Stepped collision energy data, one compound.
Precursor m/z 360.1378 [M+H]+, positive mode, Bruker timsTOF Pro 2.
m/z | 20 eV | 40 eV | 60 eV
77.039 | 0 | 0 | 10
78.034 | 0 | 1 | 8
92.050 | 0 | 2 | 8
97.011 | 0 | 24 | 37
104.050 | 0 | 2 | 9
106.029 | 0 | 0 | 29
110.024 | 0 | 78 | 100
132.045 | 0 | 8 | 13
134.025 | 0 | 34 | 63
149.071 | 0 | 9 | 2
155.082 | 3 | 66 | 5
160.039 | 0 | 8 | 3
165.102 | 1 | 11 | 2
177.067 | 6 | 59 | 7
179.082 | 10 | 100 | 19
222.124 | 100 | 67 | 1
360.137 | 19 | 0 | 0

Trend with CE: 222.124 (C11H16N3O2+) dominant early, 110.024 (C5H4NO2+) dominant late.
formula	C18H21N3O3S
smiles	CN(C)C(=O)c1ncoc1C1C2CC1N(C(=O)CCc1ccsc1)C2
name	N,N-dimethyl-5-{2-[3-(thiophen-3-yl)propanoyl]-2-azabicyclo[2.1.1]hexan-5-yl}-1,3-oxazole-4-carboxamide
